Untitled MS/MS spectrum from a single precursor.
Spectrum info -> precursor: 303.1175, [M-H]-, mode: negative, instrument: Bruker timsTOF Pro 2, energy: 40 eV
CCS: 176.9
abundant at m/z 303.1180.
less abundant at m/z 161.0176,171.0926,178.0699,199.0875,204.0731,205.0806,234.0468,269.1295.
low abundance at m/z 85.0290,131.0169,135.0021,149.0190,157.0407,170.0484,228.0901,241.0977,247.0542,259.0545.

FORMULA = C16H20N2O2S
SMILES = N#Cc1c(NC(=O)C2CCOC2)sc2c1CCCCCC2
